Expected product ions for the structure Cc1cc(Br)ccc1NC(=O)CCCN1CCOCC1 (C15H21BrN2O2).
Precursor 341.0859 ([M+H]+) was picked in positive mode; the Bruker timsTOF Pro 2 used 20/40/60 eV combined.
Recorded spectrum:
254.018 100
183.976 78
341.086 66
211.971 37
156.103 13
168.966 6
105.058 5
107.074 3
104.050 2
160.077 2
CCS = 175.9
